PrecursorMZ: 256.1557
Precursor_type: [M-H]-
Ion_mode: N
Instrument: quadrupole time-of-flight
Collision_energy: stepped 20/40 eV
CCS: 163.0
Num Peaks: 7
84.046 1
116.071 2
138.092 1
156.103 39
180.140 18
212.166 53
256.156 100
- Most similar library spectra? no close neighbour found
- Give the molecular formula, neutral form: C13H23NO4
- Proposed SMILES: CCC(OC)C(=O)N1CCCCC1CCC(=O)O
